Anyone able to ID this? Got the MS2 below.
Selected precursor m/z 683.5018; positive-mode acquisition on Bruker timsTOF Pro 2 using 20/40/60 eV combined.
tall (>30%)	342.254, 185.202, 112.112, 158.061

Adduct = [2M+H]+
Formula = C21H31N3O
Groups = tertiary amine, benzene ring, pyridine, piperidine
Smiles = C(c1c[nH]c(=O)c2ccccc12)N(CC(C)C)CC1CCN(C)CC1
